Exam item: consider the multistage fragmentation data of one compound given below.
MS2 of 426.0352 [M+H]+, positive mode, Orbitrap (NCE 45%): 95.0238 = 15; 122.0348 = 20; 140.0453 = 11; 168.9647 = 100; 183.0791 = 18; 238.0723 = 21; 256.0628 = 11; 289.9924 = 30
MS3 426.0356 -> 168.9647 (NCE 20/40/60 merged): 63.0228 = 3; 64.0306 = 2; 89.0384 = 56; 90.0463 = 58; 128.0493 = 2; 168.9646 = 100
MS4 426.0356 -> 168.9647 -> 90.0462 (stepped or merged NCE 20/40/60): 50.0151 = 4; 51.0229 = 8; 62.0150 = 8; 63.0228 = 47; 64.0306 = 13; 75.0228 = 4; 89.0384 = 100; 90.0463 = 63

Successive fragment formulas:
C19H14BrFN5O+ -(C12H8FN5O)-> C7H6Br+ -(Br)-> C7H6+
Determine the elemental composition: C19H13BrFN5O. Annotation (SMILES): Fc1ccccc1-c1noc(-c2cncnc2NCc2ccccc2Br)n1.
